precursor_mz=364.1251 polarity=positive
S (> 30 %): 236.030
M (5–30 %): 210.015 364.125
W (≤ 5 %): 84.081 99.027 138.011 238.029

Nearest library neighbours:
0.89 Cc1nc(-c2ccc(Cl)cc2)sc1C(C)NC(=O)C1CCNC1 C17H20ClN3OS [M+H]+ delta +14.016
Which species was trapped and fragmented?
[M+H]+
Formulas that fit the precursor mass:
C10H24Cl2FN7S (+0.9 ppm), C18H22ClN3OS (+1.7 ppm), C9H23Cl2N7O4 (-2.8 ppm), C14H26N3O2PS2 (-7.1 ppm); 95 CHNOPSFCl formulas within 10 ppm
Formula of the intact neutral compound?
C18H22ClN3OS
Which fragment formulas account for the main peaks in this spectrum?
236.030 C12H11ClNS+, 210.015 C10H9ClNS+
Inferred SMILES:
c1(-c2nc(C)c(C(C)NC(=O)CNCC3CC3)s2)ccc(Cl)cc1
MS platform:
Bruker timsTOF Pro 2
Collision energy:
stepped 20/40/60 eV
CCS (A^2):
195.4
